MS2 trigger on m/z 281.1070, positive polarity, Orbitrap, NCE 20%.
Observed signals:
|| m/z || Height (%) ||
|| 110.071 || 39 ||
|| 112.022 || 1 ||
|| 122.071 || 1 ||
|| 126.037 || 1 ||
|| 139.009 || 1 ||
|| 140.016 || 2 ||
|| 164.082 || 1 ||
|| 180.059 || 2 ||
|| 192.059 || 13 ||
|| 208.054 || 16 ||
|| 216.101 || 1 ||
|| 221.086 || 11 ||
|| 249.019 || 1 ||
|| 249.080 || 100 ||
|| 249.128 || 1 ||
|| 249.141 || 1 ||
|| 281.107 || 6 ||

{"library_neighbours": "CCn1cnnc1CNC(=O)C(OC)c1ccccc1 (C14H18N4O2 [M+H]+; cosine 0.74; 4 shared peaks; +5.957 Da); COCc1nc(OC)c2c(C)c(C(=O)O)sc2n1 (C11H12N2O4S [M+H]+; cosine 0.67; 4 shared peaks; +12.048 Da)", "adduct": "[M+H]+", "neutral_mass": "280.0994", "formula": "C12H16N4O2S", "precursor_ion": "C12H17N4O2S+", "groups": "amide; methoxy; pyrazole; thiazole", "smiles": "COCc1nc(C)c(C(=O)N(C)c2cnn(C)c2)s1"}
